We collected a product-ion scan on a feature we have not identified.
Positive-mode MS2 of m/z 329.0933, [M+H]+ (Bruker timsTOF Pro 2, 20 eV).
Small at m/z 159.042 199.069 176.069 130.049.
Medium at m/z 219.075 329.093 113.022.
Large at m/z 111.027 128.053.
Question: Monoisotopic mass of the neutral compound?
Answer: 328.0857
Question: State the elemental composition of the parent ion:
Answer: C15H16F3N2OS+
Question: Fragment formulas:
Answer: 219.075 C9H10F3N2O+; 199.069 C9H9F2N2O+; 159.042 C8H6F3+; 128.053 C6H10NS+; 111.027 C6H7S+
Question: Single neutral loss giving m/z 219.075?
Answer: C6H6S
Question: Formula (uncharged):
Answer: C15H15F3N2OS
Question: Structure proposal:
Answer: O=C(NCCc1cccs1)NCc1cccc(C(F)(F)F)c1
